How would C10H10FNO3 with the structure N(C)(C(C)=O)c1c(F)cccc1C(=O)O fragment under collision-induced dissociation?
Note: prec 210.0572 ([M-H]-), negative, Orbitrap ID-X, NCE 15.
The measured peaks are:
strong (>30%): 124.0563 [C7H7FN-]
medium (5-30%): 41.0029 [C2HO-] 166.0668 [C9H9FNO-] 210.0566 [C10H9FNO3-]
weak (<5%): 168.0461 [C8H7FNO2-]
